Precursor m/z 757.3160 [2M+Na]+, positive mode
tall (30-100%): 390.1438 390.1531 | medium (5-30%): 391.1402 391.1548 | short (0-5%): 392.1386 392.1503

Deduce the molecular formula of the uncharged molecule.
C17H20F3N5O
MS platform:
Bruker timsTOF Pro 2
Which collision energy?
20 eV
Collision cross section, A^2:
256.9
